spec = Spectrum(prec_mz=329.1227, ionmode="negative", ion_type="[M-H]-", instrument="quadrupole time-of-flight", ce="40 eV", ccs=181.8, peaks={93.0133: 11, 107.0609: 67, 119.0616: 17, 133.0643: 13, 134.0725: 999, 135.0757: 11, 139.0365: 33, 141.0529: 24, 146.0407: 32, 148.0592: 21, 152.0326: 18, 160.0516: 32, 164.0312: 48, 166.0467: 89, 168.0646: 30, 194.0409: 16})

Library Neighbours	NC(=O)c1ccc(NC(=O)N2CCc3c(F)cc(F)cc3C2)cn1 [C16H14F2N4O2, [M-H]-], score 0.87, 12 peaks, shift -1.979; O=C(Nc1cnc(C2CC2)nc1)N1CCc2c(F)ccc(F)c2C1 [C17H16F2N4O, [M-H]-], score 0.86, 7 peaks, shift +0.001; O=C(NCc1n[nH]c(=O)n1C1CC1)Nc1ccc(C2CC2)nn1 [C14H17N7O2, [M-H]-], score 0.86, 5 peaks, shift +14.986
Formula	C17H16F2N4O
Fragments	166.0467 C9H6F2N-, 134.0725 C7H8N3-, 107.0609 C6H7N2-
Smiles	O=C(Nc1cnc(C2CC2)nc1)N1CCc2c(F)cc(F)cc2C1
